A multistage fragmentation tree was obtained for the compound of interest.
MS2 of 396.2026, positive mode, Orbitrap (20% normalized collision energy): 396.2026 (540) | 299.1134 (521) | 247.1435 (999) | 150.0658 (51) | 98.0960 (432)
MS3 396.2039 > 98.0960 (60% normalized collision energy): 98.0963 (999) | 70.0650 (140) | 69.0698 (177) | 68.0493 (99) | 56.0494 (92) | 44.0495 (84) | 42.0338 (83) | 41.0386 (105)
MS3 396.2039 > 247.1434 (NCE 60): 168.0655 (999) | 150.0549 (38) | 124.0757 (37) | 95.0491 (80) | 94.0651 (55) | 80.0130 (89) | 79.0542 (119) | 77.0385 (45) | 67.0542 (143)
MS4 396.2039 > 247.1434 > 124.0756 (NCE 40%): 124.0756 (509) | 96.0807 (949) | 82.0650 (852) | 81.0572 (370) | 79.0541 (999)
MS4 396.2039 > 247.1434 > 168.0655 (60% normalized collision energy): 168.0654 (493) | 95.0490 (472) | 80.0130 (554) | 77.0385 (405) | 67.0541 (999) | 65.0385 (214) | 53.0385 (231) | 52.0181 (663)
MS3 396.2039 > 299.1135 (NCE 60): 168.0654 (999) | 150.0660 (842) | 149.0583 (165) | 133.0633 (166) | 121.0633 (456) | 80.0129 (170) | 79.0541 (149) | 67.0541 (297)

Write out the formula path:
C21H26N5O3+ -(C15H14N4O3)-> C6H12N+
C21H26N5O3+ -(C7H7N3O)-> C14H19N2O2+ -(C7H9NO)-> C7H10NO+
Adduct: [M+H]+
Formula: C21H25N5O3
Smiles: Cc1cn2nc(OCC3CCN(C(=O)c4noc5c4CCCC5)CC3)ccc2n1
